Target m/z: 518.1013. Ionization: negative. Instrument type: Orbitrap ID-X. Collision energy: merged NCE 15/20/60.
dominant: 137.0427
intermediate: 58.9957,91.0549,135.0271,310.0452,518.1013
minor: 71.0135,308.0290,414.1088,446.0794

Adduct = [M-H]-
Formula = C29H26ClNO2S2
Smiles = c1(CCSC(SCCC(=O)O)c2ccc(C=Cc3ccnc4cc(Cl)ccc34)cc2)ccccc1
